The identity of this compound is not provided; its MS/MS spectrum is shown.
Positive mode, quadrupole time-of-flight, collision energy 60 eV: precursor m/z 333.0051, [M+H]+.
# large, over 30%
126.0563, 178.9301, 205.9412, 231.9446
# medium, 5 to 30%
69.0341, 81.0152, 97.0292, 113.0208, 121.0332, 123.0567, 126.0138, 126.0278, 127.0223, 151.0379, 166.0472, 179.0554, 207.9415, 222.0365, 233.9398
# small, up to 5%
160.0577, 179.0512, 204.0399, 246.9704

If [M+H]+ is correct, the neutral compound is 333.0051 - 1.0073 = 331.9978 Da.
Elemental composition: C12H11BrF2N2O2, +1.9 ppm, RDBE 7.
With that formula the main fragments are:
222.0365 C11H6F2NO2+, loss of CH6BrN
205.9412 C6H3BrF2N+, loss of C6H9NO2
179.0554 C10H7F2N+, loss of C2H5BrNO2
166.0472 C9H6F2N+, loss of C3H6BrNO2
127.0223 C6H3F2N+, loss of C6H9BrNO2
126.0563 C6H8NO2+, loss of C6H4BrF2N
113.0208 C6H3F2+, loss of C6H9BrN2O2
97.0292 C5H5O2+, loss of C7H7BrF2N2
69.0341 C4H5O+, loss of C8H7BrF2N2O
Proposed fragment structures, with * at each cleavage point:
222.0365 *C(=O)C1(C(=O)Nc2cc(*)c(F)cc2F)CC1
205.9412 *Nc1cc(Br)c(F)cc1F
127.0223 *Nc1cc(*)c(F)cc1F
126.0563 *C(=O)C1(C(=O)NC)CC1
Best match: N1-(5-bromo-2,4-difluorophenyl)-N'1-methylcyclopropane-1,1-dicarboxamide (C12H11BrF2N2O2), SMILES CNC(=O)C1(C(=O)Nc2cc(Br)c(F)cc2F)CC1
